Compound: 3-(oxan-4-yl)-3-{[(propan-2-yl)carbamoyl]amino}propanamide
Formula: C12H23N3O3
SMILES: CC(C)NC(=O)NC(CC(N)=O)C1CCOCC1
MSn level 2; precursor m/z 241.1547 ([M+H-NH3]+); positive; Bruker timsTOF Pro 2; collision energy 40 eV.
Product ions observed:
s, above 30% of base peak	97.0656 114.0919
m, 5-30%	79.0550 77.0391 67.0547 91.0549 93.0709
w, below 5%	84.0813 96.0815 69.0706 81.0589
